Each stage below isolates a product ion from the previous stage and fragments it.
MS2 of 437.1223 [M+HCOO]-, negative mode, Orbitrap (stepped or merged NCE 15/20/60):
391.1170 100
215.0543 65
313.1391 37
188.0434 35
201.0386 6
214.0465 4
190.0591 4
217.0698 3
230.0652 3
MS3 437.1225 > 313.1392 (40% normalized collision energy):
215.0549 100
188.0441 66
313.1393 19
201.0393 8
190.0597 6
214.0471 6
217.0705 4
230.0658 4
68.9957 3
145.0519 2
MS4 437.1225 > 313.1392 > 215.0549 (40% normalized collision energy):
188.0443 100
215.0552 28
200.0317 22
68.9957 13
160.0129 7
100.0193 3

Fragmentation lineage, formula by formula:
C15H20F3N6O4S- -(C2H4O4S)-> C13H16F3N6- -(C5H10N2)-> C8H6F3N4-
Question: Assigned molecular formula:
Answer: C14H19F3N6O2S
Question: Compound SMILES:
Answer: FC(F)(F)c1nnc2c(C)c(C)c(NCC3CCCN3S(C)(=O)=O)nn12
